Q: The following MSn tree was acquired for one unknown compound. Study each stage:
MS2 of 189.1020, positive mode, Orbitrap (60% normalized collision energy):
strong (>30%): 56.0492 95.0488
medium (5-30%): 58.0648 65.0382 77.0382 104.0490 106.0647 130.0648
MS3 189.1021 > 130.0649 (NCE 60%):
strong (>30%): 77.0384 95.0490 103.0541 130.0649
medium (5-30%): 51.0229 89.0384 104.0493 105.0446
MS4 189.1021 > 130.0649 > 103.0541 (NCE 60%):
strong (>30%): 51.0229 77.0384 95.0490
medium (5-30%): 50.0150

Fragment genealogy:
C11H13N2O+ -(C2H5NO)-> C9H8N+ -(CHN)-> C8H7+
ADDUCT: [M+H]+
FORMULA: C11H12N2O
NAME: antipyrine
SMILES: Cc1cc(=O)n(-c2ccccc2)n1C
